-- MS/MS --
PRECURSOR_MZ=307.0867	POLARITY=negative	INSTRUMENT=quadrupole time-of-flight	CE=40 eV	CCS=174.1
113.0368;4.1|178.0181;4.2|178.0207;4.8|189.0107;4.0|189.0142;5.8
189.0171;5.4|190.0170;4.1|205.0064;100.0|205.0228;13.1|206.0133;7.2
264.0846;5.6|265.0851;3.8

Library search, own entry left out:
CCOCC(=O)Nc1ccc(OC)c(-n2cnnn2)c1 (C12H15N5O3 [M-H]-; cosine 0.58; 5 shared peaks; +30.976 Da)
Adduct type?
[M-H]-
Determine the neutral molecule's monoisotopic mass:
308.0943
Which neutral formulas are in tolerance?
C13H16N4O3S (-1.1 ppm), C9H19ClF2N2O5 (-3.5 ppm), C15H17ClF4 (-4.9 ppm), C10H17ClF4N2O2 (+8.1 ppm), C8H14ClFN8O2 (+8.9 ppm); 57 CHNOPSFCl formulas within 10 ppm
What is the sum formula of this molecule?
C13H16N4O3S
Report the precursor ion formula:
C13H15N4O3S-
Which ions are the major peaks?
205.0064 C9H5N2O2S-, 178.0207 C8H6N2OS-, 113.0368 C4H5N2O2-
Any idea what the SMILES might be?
COc1cc2nc(C)sc2cc1NC(=O)C(C)NC(N)=O
